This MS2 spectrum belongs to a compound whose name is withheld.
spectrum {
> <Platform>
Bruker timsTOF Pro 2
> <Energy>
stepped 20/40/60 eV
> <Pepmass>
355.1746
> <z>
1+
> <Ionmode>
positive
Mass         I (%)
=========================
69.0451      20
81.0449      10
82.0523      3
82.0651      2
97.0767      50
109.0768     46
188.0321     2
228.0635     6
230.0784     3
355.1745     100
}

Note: [M+H]+ assumed; M = 355.1746 - 1.0073 = 354.1673 Da.
Of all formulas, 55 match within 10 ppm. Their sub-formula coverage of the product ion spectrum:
C17H21F3N4O +1.6 ppm, 100%
C15H18N10O +2.3 ppm, 100%
C15H26N6S2 +3.6 ppm, 100%
Tie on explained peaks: C17H21F3N4O vs C15H18N10O. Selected C17H21F3N4O at +1.6 ppm, RDBE 8.
Interpreting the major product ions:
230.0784 C11H11F3NO+, loss of C6H11N3
228.0635 C11H9F3NO+, loss of C6H13N3
97.0767 C5H9N2+, loss of C12H13F3N2O
82.0523 C4H6N2+, loss of C13H16F3N2O
81.0449 C4H5N2+, loss of C13H17F3N2O
69.0451 C3H5N2+, loss of C14H17F3N2O
Note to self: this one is c1(N2CCC(NCc3cncn3CC)C2)cccc(OC(F)(F)F)c1, C17H21F3N4O.
